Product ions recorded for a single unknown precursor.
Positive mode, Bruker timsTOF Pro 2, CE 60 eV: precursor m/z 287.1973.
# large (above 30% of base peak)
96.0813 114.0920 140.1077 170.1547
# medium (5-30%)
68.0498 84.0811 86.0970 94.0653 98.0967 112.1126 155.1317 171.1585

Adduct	[M+H]+
Neutral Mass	286.1893
Precursor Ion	C14H27N2O4+
Fragments	170.1547 C10H20NO+, 114.0920 C6H12NO+, 96.0813 C6H10N+
Formula	C14H26N2O4
Rdbe	3
Groups	carboxylic acid; amide; tertiary amine; morpholine
Smiles	CC(C)C(C(=O)NCCC(=O)O)N1CC(C)OC(C)C1
